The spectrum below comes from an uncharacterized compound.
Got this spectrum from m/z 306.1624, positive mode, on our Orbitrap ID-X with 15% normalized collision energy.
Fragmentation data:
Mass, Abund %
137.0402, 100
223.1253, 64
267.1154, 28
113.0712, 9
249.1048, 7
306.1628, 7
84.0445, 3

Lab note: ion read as [M+H]+, so M = 306.1624 - 1.0073 = 305.1551 Da.
Even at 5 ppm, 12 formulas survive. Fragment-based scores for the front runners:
C14H25FNO3P -1.6 ppm, 32%
C17H24NO2P +2.2 ppm, 35%
C7H22F2N7O2P +3.5 ppm, 81%
C16H20FN3O2 +3.8 ppm, 87%
Going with C16H20FN3O2 here - most fragments fit it, +3.8 ppm off, RDBE 8.
Candidate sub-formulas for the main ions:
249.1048 C13H14FN2O2+, loss of C3H7N
223.1253 C12H16FN2O+, loss of C4H5NO
137.0402 C8H6FO+, loss of C8H15N3O
113.0712 C5H9N2O+, loss of C11H12FNO
Likely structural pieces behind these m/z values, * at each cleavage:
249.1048 *C(=O)N1CCN(C(=O)c2ccc(C)c(F)c2)CC1
223.1253 *N1CCN(C(=O)c2ccc(C)c(F)c2)CC1
137.0402 *C(=O)c1ccc(C)c(F)c1
Spectrum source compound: Cc1ccc(C(=O)N2CCN(C(=O)NC3CC3)CC2)cc1F, C16H20FN3O2.
